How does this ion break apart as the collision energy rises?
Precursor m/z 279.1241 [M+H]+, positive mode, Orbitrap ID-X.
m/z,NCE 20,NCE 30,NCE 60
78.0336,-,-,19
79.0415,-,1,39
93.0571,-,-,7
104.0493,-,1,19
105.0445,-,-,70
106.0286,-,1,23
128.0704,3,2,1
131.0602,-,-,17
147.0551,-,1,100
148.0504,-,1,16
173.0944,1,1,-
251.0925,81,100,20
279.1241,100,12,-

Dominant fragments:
251.0925 C14H11N4O+, 148.0504 C7H6N3O+, 106.0286 C6H4NO+, 105.0445 C6H5N2+, 104.0493 C7H6N+, 79.0415 C5H5N+, 78.0336 C5H4N+
What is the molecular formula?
C16H14N4O
Enter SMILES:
c1cc(-c2nc(C3(c4ccncc4)CCC3)no2)ccn1
